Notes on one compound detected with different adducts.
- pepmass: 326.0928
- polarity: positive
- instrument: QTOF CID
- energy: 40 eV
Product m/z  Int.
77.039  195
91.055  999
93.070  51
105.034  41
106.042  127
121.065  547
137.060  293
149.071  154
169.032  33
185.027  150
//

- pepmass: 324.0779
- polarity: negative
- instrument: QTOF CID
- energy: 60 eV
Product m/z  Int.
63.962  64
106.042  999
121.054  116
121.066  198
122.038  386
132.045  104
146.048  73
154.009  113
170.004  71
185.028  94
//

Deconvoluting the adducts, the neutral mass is 325.0855 from 326.0928 as [M+H]+, 325.0852 from 324.0779 as [M-H]-.
Molecular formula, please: C12H15N5O4S. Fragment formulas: from the [M-H]- precursor, 185.028 C8H9O3S-; 121.066 C8H9O-; 63.962 O2S-. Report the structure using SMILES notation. CNC(=O)c1nn[nH]c1NS(=O)(=O)c1ccc(OC)c(C)c1.
